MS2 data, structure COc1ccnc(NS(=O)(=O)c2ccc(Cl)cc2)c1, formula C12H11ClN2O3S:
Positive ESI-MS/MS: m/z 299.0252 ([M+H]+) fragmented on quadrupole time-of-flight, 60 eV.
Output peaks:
(95.0608 100) C5H7N2+ / (111.0001 64) C6H4Cl+ / (78.0345 59) C5H4N+ / (82.0294 57) / (93.0451 52) C5H5N2+ / (123.0557 49) C6H7N2O+ / (94.0528 46) C5H6N2+ / (124.0632 42) C6H8N2O+
